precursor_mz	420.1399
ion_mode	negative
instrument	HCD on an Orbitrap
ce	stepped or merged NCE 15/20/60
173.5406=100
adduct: [M+Cl]-
neutral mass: 385.1712
formula: C22H27NO3S
precursor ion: C22H27ClNO3S-
